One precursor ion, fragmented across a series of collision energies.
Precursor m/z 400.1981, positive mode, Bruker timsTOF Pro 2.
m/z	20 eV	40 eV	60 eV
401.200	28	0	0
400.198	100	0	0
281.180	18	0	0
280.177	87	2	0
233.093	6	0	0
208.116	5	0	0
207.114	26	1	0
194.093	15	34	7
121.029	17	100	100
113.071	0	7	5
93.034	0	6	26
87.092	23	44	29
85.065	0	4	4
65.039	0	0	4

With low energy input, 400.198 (C20H26N5O4+) is the prominent product ion; with high energy input, 121.029 (C7H5O2+) is.
1. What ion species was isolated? [M+H]+
2. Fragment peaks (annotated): 280.177 C13H22N5O2+, 207.114 C11H15N2O2+, 194.093 C9H12N3O2+, 121.029 C7H5O2+, 93.034 C6H5O+, 87.092 C4H11N2+
3. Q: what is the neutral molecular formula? C20H25N5O4
4. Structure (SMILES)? O=C(Nc1cnn(CC2CCCO2)c1)N1CCN(C(=O)c2ccc(O)cc2)CC1
5. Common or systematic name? 4-(4-hydroxybenzoyl)-N-{1-[(oxolan-2-yl)methyl]-1H-pyrazol-4-yl}piperazine-1-carboxamide
